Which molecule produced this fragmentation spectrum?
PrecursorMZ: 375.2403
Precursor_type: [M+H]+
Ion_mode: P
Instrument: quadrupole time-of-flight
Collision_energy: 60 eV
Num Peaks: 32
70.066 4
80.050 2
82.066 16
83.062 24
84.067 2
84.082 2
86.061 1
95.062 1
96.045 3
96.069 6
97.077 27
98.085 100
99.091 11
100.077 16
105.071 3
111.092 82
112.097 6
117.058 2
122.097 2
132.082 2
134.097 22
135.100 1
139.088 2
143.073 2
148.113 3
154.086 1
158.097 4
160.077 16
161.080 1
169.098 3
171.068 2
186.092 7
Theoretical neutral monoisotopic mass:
374.2318
Formula, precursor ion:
C20H31N4O3+
For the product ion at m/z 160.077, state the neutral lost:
C10H21N3O2
What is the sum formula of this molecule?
C20H30N4O3
Assigned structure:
Cc1ccc(NC(=O)CN2CCN(CC(=O)N3CCOCC3)CC2)cc1C
